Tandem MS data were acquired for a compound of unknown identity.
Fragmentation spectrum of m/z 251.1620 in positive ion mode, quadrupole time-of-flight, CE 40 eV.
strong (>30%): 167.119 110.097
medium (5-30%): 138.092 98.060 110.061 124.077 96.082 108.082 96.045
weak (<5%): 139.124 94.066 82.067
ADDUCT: [M+H]+
FORMULA: C11H18N6O
GROUPS: lactam, tertiary amine, piperidine
SMILES: CN1CC2C(CCCN2Cc2nnnn2C)C1=O
